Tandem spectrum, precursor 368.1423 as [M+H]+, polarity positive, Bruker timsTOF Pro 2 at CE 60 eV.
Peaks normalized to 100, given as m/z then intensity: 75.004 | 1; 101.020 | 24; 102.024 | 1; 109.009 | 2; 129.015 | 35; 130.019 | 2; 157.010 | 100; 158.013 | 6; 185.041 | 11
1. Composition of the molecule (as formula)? C17H19F2N3O4
2. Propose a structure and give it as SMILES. CCOc1ccc(F)c(C(=O)N2CC(OC)CC2c2nnc(C)o2)c1F
